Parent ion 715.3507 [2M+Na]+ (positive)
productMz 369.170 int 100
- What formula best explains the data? C18H23FN4O2
- Precursor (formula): C36H46F2N8NaO4+
- Rings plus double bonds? 9
- Instrument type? Bruker timsTOF Pro 2
- Energy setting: 40 eV
- Collision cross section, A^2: 270.9
